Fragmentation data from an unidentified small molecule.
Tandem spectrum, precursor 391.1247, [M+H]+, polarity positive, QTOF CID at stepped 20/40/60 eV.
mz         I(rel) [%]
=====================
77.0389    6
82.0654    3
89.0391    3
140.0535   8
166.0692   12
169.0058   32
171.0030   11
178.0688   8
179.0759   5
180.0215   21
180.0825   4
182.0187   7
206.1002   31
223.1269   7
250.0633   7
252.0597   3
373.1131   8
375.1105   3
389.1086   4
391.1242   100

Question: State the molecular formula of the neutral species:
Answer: C20H23ClN2O2S
Question: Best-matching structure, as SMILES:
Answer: O=C(O)c1cccc(Cl)c1CN1CCC(c2nc3c(s2)CCCC3)CC1
